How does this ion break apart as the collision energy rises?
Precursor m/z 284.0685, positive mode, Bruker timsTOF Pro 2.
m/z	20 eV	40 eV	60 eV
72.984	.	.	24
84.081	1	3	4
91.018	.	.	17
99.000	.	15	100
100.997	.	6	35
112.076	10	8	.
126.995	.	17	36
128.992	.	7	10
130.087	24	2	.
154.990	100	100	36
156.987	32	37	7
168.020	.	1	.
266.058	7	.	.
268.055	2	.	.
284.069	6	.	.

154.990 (C7H4ClO2+) rules the low-energy spectrum, and 99.000 (C5H4Cl+) rules the high-energy one.
1. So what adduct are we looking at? [M+H]+
2. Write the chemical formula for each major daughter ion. 154.990 C7H4ClO2+, 130.087 C6H12NO2+, 126.995 C6H4ClO+, 99.000 C5H4Cl+, 91.018 C6H3O+
3. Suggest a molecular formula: C13H14ClNO4
4. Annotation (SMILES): CN(C(=O)c1ccc(O)c(Cl)c1)C1CC(C(=O)O)C1
